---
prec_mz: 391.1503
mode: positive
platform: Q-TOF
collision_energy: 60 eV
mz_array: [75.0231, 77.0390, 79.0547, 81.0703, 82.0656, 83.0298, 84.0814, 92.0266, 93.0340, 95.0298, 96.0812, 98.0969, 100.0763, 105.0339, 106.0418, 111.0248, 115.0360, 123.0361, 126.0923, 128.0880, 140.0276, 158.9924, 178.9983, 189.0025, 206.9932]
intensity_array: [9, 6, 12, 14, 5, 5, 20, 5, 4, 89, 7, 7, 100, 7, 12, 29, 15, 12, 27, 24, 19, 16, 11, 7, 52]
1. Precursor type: [M+H]+
2. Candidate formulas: C17H24F2N2O4S (+1.4 ppm), C20H26N2O2S2 (-1.4 ppm), C28H22S (-3.1 ppm), C25H23FOS (-6.0 ppm), C11H25Cl2FN8O2 (-8.0 ppm); 138 CHNOPSFCl formulas within 10 ppm
3. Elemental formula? C17H24F2N2O4S
4. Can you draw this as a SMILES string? O=S(=O)(c1ccccc1OC(F)F)N1CCCCC1CN1CCOCC1
